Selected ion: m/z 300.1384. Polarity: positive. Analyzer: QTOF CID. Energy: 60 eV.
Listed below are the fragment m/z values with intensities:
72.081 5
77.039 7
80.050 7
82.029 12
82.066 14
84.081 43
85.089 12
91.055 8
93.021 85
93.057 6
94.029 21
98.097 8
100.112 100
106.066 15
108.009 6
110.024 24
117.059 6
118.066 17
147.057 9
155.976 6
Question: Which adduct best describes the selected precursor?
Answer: [M+H]+
Question: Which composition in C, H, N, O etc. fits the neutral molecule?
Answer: C13H21N3O3S
Question: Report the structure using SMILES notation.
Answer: C=C(C)CN(CC)C(=O)c1cc(S(=O)(=O)N(C)C)c[nH]1
